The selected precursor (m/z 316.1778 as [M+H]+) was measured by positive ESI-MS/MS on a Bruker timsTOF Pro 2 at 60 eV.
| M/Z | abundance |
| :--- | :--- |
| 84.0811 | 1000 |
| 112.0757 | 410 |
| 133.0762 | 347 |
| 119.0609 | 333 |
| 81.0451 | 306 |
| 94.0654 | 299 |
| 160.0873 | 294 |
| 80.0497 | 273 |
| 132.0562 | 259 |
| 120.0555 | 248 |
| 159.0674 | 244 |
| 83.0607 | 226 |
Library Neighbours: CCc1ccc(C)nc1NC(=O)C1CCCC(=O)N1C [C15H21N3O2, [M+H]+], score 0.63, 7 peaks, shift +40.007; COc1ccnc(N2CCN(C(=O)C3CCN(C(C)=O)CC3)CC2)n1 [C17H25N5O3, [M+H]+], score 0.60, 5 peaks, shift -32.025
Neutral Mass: 315.1695
Formula: C16H21N5O2
Fragments: 133.0762 C8H9N2+; 112.0757 C6H10NO+; 84.0811 C5H10N+
Rdbe: 9
Groups: ester; piperidine; imidazole
Smiles: c1cn(-c2cncc(N3CCCC(C(=O)OCC)C3)n2)c(C)n1
